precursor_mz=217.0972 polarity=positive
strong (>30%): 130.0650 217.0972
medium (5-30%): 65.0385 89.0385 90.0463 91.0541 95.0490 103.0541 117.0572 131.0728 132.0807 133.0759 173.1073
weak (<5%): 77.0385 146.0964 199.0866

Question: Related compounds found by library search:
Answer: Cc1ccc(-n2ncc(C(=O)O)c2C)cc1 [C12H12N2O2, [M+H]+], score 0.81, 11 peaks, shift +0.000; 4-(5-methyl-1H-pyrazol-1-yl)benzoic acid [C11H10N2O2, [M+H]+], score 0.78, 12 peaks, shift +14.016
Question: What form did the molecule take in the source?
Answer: [M+H]+
Question: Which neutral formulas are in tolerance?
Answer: C12H12N2O2 (+0.2 ppm), C9H16ClF3 (+3.1 ppm), C7H15F3N2S (-4.1 ppm), C7H13ClN6 (+4.2 ppm)
Question: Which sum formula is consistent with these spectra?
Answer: C12H12N2O2
Question: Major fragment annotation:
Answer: 199.0866 C12H11N2O+, 173.1073 C11H13N2+, 91.0541 C7H7+, 90.0463 C7H6+, 89.0385 C7H5+, 77.0385 C6H5+
Question: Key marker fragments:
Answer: 77.0385 = phenyl
Question: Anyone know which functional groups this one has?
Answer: carboxylic acid, benzene ring, pyrazole
Question: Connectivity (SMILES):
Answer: Cc1ccccc1-n1ncc(C(=O)O)c1C
Question: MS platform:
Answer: Orbitrap ID-X, MSn scans merged into one pseudo-MS2
Question: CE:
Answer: merged NCE 20/40/45/60
